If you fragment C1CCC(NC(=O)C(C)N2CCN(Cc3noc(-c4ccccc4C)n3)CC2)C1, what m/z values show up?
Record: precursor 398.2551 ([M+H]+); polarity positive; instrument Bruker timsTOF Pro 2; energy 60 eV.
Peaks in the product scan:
strong (>30%): 125.1081 98.0850 97.0771 82.0665
medium (5-30%): 119.0502 113.1082 113.0726 112.1002 110.0850 109.0777 96.0821 91.0552 84.0819 83.0622
weak (<5%): 96.0460 94.0666
Collision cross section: 208.2
